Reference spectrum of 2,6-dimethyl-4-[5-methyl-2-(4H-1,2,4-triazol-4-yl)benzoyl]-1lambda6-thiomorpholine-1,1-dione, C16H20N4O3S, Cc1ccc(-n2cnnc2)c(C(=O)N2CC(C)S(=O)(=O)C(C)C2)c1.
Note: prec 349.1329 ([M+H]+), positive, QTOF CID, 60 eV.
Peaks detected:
strong (>30%): 104.050 [C7H6N+] 144.045 [C9H6NO+] 159.056
medium (5-30%): 77.040 [C6H5+] 116.050 [C8H6N+] 130.066 [C9H8N+] 131.061 132.069 186.067 [C10H8N3O+]
weak (<5%): 89.039 [C7H5+] 91.055 [C7H7+] 103.055 [C8H7+] 143.061 [C9H7N2+] 186.104
